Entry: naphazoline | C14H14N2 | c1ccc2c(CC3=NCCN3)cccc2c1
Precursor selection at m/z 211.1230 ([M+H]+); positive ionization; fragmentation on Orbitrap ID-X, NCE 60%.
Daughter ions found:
strong (>30%): 44.0493 141.0695
medium (5-30%): 115.0539
